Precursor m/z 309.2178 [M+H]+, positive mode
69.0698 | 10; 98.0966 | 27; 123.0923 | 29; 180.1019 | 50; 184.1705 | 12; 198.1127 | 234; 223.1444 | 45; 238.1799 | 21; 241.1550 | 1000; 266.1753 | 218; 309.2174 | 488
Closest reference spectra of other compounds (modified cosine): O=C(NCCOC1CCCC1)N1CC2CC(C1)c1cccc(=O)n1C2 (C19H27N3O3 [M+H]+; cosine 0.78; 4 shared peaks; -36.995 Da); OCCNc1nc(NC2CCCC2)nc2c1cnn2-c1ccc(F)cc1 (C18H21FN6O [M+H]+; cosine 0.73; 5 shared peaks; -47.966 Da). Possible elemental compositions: C17H28N2O3 (+1.7 ppm), C15H30F2N2S (+2.4 ppm), C12H29ClN6O (+4.5 ppm), C17H31ClF2 (+7.4 ppm), C15H27F3N2O (+9.7 ppm); 14 CHNOPSFCl formulas within 10 ppm. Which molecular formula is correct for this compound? C17H28N2O3. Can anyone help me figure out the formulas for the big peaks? 266.1753 C15H24NO3+, 241.1550 C12H21N2O3+, 223.1444 C12H19N2O2+, 198.1127 C10H16NO3+, 180.1019 C10H14NO2+. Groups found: amide, lactam, piperidine. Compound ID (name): 4-{4-[(cyclopentyloxy)methyl]piperidine-1-carbonyl}-1-methylpyrrolidin-2-one. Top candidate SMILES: CN1CC(C(=O)N2CCC(COC3CCCC3)CC2)CC1=O. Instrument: Bruker timsTOF Pro 2. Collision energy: 20 eV. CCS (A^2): 179.2.
